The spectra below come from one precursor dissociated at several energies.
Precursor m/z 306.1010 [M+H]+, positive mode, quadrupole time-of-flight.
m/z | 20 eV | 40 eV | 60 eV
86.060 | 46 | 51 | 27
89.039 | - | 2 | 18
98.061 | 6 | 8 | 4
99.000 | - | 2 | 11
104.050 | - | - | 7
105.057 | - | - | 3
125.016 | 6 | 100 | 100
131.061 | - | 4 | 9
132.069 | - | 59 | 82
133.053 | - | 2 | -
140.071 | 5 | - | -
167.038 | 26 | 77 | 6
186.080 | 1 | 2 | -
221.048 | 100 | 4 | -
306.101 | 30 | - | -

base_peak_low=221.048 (C11H10ClN2O+); base_peak_high=125.016 (C7H6Cl+)
FRAGMENTS: 221.048 C11H10ClN2O+, 167.038 C8H8ClN2+, 132.069 C8H8N2+, 125.016 C7H6Cl+, 89.039 C7H5+, 86.060 C4H8NO+
FORMULA: C15H16ClN3O2
SMILES: O=C1CCCN1CCc1nc(Cc2cccc(Cl)c2)no1
NAME: 1-(2-{3-[(3-chlorophenyl)methyl]-1,2,4-oxadiazol-5-yl}ethyl)pyrrolidin-2-one
